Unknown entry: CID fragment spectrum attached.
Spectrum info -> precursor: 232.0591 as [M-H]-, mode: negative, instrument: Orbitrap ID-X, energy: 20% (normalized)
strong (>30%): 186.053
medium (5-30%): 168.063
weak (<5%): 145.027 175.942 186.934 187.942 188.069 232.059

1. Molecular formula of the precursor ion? C10H9F3NO2-
2. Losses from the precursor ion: CH2O2 (formic acid (or H2O + CO)) to 186.053
3. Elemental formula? C10H10F3NO2
4. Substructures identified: carboxylic acid, primary amine, benzene ring, trifluoromethyl
5. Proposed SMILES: c1(C(C)(N)C(=O)O)cccc(C(F)(F)F)c1
6. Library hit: 2-amino-2-[3-(trifluoromethyl)phenyl]propanoic acid
